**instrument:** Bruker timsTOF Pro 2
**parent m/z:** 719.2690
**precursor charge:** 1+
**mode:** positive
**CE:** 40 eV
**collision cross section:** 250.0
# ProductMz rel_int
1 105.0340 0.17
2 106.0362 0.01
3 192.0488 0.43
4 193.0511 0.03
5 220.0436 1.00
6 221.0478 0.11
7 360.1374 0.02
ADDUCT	[2M+H]+
FORMULA	C18H21N3O3S
SMILES	O=C(C1CSCN1C(=O)c1ccccc1)N1CCN(C2CC2)C(=O)C1
